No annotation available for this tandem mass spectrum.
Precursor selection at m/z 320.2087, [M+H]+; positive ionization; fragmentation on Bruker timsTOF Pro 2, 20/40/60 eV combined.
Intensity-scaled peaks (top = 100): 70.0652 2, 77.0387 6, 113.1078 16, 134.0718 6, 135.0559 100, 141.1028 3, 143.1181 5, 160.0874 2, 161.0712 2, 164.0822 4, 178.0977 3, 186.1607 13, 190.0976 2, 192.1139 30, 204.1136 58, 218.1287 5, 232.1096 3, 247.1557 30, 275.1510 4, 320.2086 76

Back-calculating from [M+H]+, 320.2087 - 1.0073 yields a neutral mass of 319.2014 Da.
My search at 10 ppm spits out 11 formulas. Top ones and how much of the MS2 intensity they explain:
C16H25N5O2 +1.9 ppm, 100%
C11H26ClN9 +4.6 ppm, 60%
C11H23F2N9 -9.5 ppm, 50%
C14H24F3N5 +9.5 ppm, 56%
Fragment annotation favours C16H25N5O2, with a +1.9 ppm error and RDBE of 7.
My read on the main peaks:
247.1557 C13H19N4O+, loss of C3H7NO
204.1136 C11H14N3O+, loss of C5H12N2O
192.1139 C10H14N3O+, loss of C6H12N2O
186.1607 C9H20N3O+, loss of C7H6N2O
135.0559 C7H7N2O+, loss of C9H19N3O
134.0718 C7H8N3+, loss of C9H18N2O2
113.1078 C6H13N2+, loss of C10H13N3O2
With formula C16H25N5O2, the structure that explains the spectrum is C(=O)(c1n[nH]c2c1CCC2)N1CCCN(CC(=O)NCC)CC1.
